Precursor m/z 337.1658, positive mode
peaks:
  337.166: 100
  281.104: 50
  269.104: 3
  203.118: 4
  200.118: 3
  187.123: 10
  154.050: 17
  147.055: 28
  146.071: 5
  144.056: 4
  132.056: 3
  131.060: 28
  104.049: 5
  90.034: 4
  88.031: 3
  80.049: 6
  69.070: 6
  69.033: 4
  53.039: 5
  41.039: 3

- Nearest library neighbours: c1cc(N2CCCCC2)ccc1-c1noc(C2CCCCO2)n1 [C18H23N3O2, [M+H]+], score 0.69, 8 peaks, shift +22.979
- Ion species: [M+H]+
- Formula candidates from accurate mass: C19H20N4O2 (-0.3 ppm), C12H20N10S (-2.3 ppm), C12H17FN10O (+4.3 ppm); 22 CHNOPSFCl formulas within 5 ppm
- Anyone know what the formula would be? C19H20N4O2
- Composition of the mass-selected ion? C19H21N4O2+
- Give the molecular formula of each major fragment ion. 281.104 C15H13N4O2+; 147.055 C8H7N2O+; 146.071 C8H8N3+; 80.049 C5H6N+; 69.070 C5H9+
- SMILES: c1cc(N2CCCCC2)ccc1-c1noc(-c2cc(C3CC3)on2)n1
- MS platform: Orbitrap ID-X, MSn scans merged into one pseudo-MS2
- CE: NCE 20/40/45/60 merged
